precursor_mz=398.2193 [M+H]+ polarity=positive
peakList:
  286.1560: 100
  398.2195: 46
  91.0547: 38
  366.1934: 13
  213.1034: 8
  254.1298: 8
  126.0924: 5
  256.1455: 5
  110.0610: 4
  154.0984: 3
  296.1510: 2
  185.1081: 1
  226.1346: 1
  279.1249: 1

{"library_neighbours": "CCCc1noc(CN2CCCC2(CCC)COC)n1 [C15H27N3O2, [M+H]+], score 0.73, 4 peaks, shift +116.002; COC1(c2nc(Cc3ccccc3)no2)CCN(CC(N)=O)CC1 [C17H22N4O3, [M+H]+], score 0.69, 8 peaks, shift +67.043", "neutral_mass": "397.2114", "candidate_formulas": "C16H30F3N5OS (-0.7 ppm), C21H27N5O3 (+1.6 ppm), C20H32ClN3O3 (-3.0 ppm), C13H31N7O5S (+3.2 ppm), C20H32ClF4N (-9.9 ppm); 55 CHNOPSFCl formulas within 10 ppm", "formula": "C21H27N5O3", "precursor_ion": "C21H28N5O3+", "fragments": "366.1934 C20H24N5O2+; 286.1560 C16H20N3O2+; 91.0547 C7H7+", "smiles": "CCCc1nc(CN2CCC(OC)(c3nc(Cc4ccccc4)no3)CC2)no1", "instrument": "Bruker timsTOF Pro 2", "collision_energy": "stepped 20/40/60 eV", "ccs": "197.1"}
